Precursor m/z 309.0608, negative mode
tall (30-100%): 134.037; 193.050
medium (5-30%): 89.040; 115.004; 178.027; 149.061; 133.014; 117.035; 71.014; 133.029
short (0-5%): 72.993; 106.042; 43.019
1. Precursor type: [M-H]-
2. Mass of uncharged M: 310.0689
3. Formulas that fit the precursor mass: C15H13ClF2N2O (-1.2 ppm), C18H12ClFN2 (+2.5 ppm), C14H14O8 (-2.6 ppm), C10H19ClN4OS2 (-2.6 ppm), C11H14F3N2O3P (-4.3 ppm); 31 CHNOPSFCl formulas within 5 ppm
4. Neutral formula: C14H14O8
5. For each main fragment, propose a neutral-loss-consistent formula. 193.050 C10H9O4-, 134.037 C8H6O2-, 89.040 C7H5-
6. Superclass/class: Hydroxycinnamic acids and derivatives
7. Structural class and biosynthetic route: Shikimates and Phenylpropanoids > Phenylpropanoids (C6-C3) > Cinnamic acids and derivatives
8. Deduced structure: COc1cc(C=CC(=O)OC(CC(=O)O)C(=O)O)ccc1O
9. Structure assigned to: feruloyl malate
10. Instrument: Orbitrap ID-X, MSn scans merged into one pseudo-MS2
11. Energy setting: NCE 15/20/40/60 merged
